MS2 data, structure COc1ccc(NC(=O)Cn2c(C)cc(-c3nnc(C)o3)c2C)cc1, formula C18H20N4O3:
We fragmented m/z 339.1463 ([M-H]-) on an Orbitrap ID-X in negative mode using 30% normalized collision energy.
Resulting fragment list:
strong (>30%): 134.024 [C7H4NO2-] 190.098 [C10H12N3O-] 324.122 [C17H16N4O3-] 339.145 [C18H19N4O3-]
medium (5-30%): 41.998 [CNO-] 216.077 [C11H10N3O2-] 282.124
weak (<5%): 176.082 [C9H10N3O-]
